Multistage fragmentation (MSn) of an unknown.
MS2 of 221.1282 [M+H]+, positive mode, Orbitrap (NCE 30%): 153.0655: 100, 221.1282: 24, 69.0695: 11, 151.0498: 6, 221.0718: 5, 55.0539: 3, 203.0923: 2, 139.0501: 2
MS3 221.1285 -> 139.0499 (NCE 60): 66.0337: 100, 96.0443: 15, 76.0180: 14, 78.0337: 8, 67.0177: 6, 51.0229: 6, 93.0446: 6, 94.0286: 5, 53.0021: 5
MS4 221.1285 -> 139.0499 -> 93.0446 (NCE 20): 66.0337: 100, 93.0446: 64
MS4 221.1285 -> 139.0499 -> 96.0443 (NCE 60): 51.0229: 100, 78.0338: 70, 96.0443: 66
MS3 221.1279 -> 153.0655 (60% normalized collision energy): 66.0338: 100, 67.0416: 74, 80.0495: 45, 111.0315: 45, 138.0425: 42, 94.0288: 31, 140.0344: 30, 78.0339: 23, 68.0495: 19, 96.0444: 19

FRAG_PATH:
C12H17N2O2+ -(C6H10)-> C6H7N2O2+ -(CH2O2)-> C5H5N2+
C12H17N2O2+ -(C6H10)-> C6H7N2O2+ -(CHNO)-> C5H6NO+
C12H17N2O2+ -(C5H8)-> C7H9N2O2+
What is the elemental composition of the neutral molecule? C12H16N2O2
Structure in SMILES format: C1CCC(CC)N1c1cc(C(=O)O)ccn1
